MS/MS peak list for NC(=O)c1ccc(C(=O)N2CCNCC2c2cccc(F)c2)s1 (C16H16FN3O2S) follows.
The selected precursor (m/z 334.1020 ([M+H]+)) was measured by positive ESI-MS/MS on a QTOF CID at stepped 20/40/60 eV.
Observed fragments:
#|mz|Relative intensity
1|98.060|69
2|110.990|63
3|153.996|80
4|170.097|23
5|197.039|100
6|317.076|13
7|334.103|19
Collision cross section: 184.2
